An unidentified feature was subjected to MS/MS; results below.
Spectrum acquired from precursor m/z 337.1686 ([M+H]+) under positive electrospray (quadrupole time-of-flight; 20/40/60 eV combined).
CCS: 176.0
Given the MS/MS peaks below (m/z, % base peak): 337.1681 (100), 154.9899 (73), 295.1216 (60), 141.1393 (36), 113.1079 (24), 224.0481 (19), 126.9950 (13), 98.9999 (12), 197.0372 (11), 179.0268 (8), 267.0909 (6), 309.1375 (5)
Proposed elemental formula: C18H25ClN2O2. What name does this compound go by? 1'-[5-chloro-2-(propan-2-yloxy)benzoyl]-1,3'-bipyrrolidine. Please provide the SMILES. CC(C)Oc1ccc(Cl)cc1C(=O)N1CCC(N2CCCC2)C1.
